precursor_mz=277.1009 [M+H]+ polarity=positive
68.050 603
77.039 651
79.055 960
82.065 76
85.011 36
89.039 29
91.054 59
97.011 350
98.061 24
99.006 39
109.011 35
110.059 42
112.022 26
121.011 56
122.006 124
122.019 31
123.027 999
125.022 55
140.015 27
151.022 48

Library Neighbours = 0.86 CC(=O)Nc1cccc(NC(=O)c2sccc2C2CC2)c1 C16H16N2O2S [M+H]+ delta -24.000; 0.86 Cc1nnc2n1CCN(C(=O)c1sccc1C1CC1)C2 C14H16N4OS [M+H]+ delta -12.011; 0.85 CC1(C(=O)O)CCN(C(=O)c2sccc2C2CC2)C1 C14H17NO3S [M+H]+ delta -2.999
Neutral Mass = 276.0932
Formula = C14H16N2O2S
Groups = amide, thiophene
Smiles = Cc1noc(C)c1CNC(=O)c1sccc1C1CC1
Instrument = Bruker timsTOF Pro 2
Collision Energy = 60 eV
Ccs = 165.6
